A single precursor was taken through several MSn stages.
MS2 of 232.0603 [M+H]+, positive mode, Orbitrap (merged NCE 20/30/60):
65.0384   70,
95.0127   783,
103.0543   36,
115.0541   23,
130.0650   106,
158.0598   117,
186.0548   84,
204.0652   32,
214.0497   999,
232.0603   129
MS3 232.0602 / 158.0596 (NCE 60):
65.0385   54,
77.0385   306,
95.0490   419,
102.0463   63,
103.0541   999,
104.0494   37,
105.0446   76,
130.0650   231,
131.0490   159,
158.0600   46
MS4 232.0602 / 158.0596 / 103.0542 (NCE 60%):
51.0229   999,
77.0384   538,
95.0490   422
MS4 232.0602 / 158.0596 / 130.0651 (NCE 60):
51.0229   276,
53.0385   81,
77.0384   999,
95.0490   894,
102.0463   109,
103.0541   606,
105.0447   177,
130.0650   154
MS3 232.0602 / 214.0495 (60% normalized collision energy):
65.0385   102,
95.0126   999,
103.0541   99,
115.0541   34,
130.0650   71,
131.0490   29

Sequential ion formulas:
C12H10NO4+, minus C2H2O3 gives C10H8NO+, minus C2HNO gives C8H7+
C12H10NO4+, minus C2H2O3 gives C10H8NO+, minus CO gives C9H8N+
C12H10NO4+, minus H2O gives C12H8NO3+
Which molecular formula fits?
C12H9NO4
Enter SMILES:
O=C(O)c1cccc(NC(=O)c2ccco2)c1
Known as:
3-(furan-2-amido)benzoic acid
